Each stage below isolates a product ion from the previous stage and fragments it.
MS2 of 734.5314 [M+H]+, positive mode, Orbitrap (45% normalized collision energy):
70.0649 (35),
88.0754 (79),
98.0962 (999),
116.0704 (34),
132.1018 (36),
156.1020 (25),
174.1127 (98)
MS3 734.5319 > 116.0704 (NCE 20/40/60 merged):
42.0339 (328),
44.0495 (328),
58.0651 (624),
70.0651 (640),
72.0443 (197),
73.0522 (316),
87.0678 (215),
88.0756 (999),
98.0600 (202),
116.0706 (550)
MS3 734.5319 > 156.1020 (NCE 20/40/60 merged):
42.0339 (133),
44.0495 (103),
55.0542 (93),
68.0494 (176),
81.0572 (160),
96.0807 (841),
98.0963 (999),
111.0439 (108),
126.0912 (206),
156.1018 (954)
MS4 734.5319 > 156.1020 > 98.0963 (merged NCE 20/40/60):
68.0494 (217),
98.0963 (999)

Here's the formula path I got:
C41H72N3O8+ -(C36H62N2O6)-> C5H10NO2+
C41H72N3O8+ -(C33H58N2O6)-> C8H14NO2+ -(C2H2O2)-> C6H12N+
Formula: C41H71N3O8
Class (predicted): Organic oxygen compounds / Organooxygen compounds
Annotated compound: Tildipirosin
Connectivity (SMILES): CCC1OC(=O)CC(O)C(C)C(OC2OC(C)C(O)C(N(C)C)C2O)C(CCN2CCCCC2)CC(C)C(=O)C=CC(C)=CC1CN1CCCCC1
